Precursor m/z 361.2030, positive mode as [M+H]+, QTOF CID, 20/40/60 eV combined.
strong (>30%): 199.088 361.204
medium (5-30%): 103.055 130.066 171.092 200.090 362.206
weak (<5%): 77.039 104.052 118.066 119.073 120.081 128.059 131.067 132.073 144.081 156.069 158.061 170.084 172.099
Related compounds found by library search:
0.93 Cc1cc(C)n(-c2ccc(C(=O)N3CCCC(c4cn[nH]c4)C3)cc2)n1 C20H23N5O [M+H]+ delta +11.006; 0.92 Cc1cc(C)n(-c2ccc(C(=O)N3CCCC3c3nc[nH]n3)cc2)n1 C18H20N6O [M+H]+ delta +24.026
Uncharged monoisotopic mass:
360.1950
Suggest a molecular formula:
C22H24N4O
Translate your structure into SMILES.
Cc1cc(C)n(-c2ccc(C(=O)N3CCN(c4ccccc4)CC3)cc2)n1
